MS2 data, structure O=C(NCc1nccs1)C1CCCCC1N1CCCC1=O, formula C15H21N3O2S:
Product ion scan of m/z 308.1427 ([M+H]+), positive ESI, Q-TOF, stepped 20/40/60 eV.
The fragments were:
strong (>30%): 109.0656 194.1191
medium (5-30%): 79.0550 81.0705 86.0605
weak (<5%): 308.1433
